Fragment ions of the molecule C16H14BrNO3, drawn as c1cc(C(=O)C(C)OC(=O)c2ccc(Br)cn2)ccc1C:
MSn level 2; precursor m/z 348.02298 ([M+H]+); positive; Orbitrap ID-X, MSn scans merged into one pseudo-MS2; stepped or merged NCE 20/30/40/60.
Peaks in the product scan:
x:78.03382; abundance:6
x:79.04162; abundance:19
x:94.02876; abundance:10
x:96.04440; abundance:3
x:112.03934; abundance:3
x:123.03146; abundance:10
x:155.94430; abundance:7
x:157.96000; abundance:12
x:173.95507; abundance:7
x:201.94983; abundance:100
x:348.02290; abundance:17
